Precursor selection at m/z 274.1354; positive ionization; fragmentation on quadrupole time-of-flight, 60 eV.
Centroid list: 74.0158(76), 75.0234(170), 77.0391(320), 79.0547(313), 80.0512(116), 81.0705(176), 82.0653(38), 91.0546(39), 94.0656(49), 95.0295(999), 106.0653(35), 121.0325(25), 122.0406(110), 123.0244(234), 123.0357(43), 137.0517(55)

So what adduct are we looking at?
[M+H]+
What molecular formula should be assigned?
C15H16FN3O
Proposed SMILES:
C12(CCNCC1)CC2c1nnc(-c2cccc(F)c2)o1
